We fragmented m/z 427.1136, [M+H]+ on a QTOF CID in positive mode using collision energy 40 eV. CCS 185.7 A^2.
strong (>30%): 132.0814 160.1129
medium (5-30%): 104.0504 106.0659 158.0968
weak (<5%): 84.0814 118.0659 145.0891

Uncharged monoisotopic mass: 426.1055
Q: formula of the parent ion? C21H24BrN4O+
Major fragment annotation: 160.1129 C11H14N+, 158.0968 C11H12N+, 132.0814 C9H10N+
Peak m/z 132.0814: C9H10N+
What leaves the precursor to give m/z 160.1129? C10H10BrN3O
Motif-indicating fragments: 84.0814 = tetrahydropyridinium (piperidine type)
Which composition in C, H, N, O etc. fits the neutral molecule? C21H23BrN4O
Unsaturation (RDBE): 12
Which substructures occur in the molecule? tertiary amine, aniline nitrogen, benzene ring, piperidine, aryl bromide
SMILES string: CN(Cc1nc(-c2cccc(Br)c2)no1)C1CCN(c2ccccc2)CC1
